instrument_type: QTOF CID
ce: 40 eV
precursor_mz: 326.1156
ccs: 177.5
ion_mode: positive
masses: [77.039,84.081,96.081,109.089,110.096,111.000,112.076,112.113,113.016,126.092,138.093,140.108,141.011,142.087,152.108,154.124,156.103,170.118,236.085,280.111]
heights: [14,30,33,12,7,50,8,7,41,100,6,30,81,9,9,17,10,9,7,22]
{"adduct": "[M+H]+", "candidate_formulas": "C16H20ClNO4 (+0.7 ppm), C14H19N3O4S (-4.0 ppm), C14H17ClFN5O (-6.9 ppm); 56 CHNOPSFCl formulas within 10 ppm", "formula": "C16H20ClNO4", "fragments": "141.011 C7H6ClO+; 126.092 C7H12NO+; 113.016 C6H6Cl+; 111.000 C6H4Cl+; 96.081 C6H10N+", "smiles": "O=C(O)CCC1CCCN(C(=O)COc2ccc(Cl)cc2)C1"}
